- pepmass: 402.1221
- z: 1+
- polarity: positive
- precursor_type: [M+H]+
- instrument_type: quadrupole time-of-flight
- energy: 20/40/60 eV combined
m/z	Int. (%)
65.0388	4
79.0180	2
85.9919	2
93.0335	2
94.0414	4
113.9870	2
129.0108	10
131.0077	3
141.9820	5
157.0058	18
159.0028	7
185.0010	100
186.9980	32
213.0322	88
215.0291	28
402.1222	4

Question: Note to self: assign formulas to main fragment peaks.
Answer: 213.0322 C10H10ClO3+, 185.0010 C8H6ClO3+, 157.0058 C7H6ClO2+, 129.0108 C6H6ClO+
Question: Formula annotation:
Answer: C20H20ClN3O4
Question: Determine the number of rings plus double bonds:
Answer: 12
Question: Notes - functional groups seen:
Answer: amide; methoxy; benzene ring; aryl chloride
Question: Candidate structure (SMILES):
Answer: c1(C(C)NC(=O)c2cc(Cl)c(OCC)c(OC)c2)noc(-c2ccccc2)n1
